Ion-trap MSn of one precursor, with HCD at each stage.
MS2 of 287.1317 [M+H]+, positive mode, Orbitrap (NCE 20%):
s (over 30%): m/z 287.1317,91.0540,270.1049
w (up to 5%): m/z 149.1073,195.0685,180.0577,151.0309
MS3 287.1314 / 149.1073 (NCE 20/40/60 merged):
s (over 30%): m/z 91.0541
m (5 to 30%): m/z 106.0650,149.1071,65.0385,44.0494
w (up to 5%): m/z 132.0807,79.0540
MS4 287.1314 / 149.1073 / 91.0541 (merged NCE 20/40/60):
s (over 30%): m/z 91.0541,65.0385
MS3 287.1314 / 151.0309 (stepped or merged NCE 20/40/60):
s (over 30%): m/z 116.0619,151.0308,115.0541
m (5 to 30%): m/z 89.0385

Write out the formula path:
C17H20ClN2+, minus C8H7Cl gives C9H13N2+, minus C2H6N2 gives C7H7+
C17H20ClN2+, minus C8H12N2 gives C9H8Cl+
- Identify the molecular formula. C17H19ClN2
- Which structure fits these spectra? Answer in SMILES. NC1CN(Cc2ccccc2)CC1c1ccc(Cl)cc1
